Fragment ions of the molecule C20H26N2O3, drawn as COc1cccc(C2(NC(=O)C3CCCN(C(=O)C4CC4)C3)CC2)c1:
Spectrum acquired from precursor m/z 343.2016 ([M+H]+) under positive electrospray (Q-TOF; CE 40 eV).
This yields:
112.0764   100% "C6H10NO+"
84.0813   97% "C5H10N+"
152.1080   54% "C9H14NO+"
164.1082   53% "C10H14NO+"
147.0812   14% "C10H11O+"
91.0549   11% "C7H7+"
180.1022   9% "C10H14NO2+"
110.0605   7% "C6H8NO+"
257.1654   4% "C16H21N2O+"
117.0708   4% "C9H9+"
69.0343   3% "C4H5O+"
132.0575   3% "C9H8O+"
